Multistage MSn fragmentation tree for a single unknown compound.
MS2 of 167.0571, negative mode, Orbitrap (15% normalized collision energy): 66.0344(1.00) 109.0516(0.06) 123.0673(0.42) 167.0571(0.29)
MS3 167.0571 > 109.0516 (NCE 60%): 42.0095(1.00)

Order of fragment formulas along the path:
C6H7N4O2- -(C2H2O2)-> C4H5N4-
Question: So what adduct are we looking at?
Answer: [M-H]-
Question: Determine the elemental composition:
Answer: C6H8N4O2
Question: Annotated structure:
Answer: O=C(O)Cn1nnnc1C1CC1
